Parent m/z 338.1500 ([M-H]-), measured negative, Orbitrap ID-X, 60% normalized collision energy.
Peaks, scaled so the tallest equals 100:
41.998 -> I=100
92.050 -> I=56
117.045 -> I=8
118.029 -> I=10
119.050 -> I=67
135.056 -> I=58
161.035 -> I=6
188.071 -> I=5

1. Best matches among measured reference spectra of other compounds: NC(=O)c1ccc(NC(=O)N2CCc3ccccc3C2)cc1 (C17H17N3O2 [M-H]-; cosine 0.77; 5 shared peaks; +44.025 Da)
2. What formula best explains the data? C19H21N3O3
3. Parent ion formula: C19H20N3O3-
4. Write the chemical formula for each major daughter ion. 135.056 C7H7N2O-; 119.050 C8H7O-; 41.998 CNO-
5. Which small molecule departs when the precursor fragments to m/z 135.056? C12H13NO2
6. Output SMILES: COc1ccc(C2CCN(C(=O)Nc3ccc(C(N)=O)cc3)C2)cc1
